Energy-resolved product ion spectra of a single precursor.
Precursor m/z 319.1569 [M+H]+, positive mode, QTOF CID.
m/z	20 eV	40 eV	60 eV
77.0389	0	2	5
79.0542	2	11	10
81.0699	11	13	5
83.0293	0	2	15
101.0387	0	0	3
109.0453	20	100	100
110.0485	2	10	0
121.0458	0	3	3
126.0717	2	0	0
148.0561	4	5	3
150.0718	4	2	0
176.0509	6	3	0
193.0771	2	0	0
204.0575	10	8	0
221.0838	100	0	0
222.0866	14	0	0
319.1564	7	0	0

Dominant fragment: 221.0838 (C10H10FN4O+) at low energy, 109.0453 (C7H6F+) at high energy.
{"formula": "C16H19FN4O2", "smiles": "O=C(NC1(CCO)CCC1)c1cn(Cc2cccc(F)c2)nn1"}
